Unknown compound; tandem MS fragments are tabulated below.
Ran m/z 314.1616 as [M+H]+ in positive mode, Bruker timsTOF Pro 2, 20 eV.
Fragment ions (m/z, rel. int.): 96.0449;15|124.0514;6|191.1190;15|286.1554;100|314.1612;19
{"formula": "C16H19N5O2", "smiles": "CN(C(=O)Cc1cnnn1C)C1CCN(c2ccccc2)C1=O"}
